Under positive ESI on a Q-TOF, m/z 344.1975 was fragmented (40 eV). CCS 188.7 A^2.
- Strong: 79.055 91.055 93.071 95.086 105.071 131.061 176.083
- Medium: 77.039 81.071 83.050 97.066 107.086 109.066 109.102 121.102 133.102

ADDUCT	[M+H]+
NEUTRAL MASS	343.1896
FRAGMENTS	176.083 C9H10N3O+, 131.061 C8H7N2+, 105.071 C8H9+, 95.086 C7H11+, 93.071 C7H9+, 91.055 C7H7+, 81.071 C6H9+, 79.055 C6H7+
DIAGNOSTIC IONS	77.039 = phenyl
FORMULA	C19H25N3O3
GROUPS	amide; alcohol; aniline nitrogen; nitrile; benzene ring
SMILES	N#Cc1ccc(NCC(=O)NC(C2CC2)C2(CO)CCOCC2)cc1
NAME	2-[(4-cyanophenyl)amino]-N-{cyclopropyl[4-(hydroxymethyl)oxan-4-yl]methyl}acetamide
